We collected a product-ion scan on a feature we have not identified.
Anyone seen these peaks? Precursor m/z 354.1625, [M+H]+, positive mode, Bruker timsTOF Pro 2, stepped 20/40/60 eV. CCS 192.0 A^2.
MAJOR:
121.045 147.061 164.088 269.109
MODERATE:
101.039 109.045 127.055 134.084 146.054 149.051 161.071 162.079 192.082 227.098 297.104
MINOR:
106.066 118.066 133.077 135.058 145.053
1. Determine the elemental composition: C20H20FN3O2
2. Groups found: amide; lactam; aniline nitrogen; benzene ring; aryl fluoride
3. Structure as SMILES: O=C1CCc2ccc(NC(C(=O)NC3CC3)c3ccc(F)cc3)cc2N1
